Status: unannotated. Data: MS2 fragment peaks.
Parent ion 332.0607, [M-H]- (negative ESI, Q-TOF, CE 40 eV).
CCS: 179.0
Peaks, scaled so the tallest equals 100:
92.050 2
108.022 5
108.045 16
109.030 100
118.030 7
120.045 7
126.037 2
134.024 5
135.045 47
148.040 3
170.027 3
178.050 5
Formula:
C16H15NO5S
Give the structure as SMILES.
O=C(O)CC(NC(=O)C1COc2ccccc2O1)c1cccs1
